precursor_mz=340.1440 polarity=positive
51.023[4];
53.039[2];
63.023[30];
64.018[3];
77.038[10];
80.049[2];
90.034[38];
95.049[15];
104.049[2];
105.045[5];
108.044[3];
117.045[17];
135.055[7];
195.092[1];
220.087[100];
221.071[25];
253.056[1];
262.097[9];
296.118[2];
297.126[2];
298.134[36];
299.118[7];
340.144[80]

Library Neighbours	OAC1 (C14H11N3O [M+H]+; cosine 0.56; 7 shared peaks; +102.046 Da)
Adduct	[M+H]+
Neutral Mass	339.1372
Candidate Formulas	C12H23F2N5S2 (+1.3 ppm), C22H17N3O (-1.3 ppm), C12H23FN3O5P (+2.3 ppm), C9H21F4N5O2S (+4.5 ppm); 25 CHNOPSFCl formulas within 5 ppm
Formula	C22H17N3O
Fragments	298.134 C20H16N3+; 262.097 C16H12N3O+; 220.087 C14H10N3+; 77.038 C6H5+
Groups	amide, benzene ring
Smiles	c1ccccc1-c1nc2cc(NC(C)=O)ccc2nc1-c1ccccc1
Instrument	Orbitrap ID-X, MSn scans merged into one pseudo-MS2
Collision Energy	merged NCE 20/40/45/60
